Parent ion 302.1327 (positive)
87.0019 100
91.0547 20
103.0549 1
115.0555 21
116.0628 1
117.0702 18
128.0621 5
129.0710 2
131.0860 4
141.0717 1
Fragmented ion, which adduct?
[M+H]+
Which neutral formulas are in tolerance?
C8H21ClFN7S (+0.8 ppm), C16H19N3OS (+1.8 ppm), C13H17F2N3O3 (+5.4 ppm), C10H21F2N3O3S (-5.8 ppm), C8H18ClF2N7O (+8.2 ppm); 33 CHNOPSFCl formulas within 10 ppm
Deduce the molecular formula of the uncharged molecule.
C16H19N3OS
What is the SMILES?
CC(C)C1CC(CNC(=O)c2cnns2)c2ccccc21
Instrument:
Bruker timsTOF Pro 2
Energy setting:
60 eV
CCS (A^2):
172.4
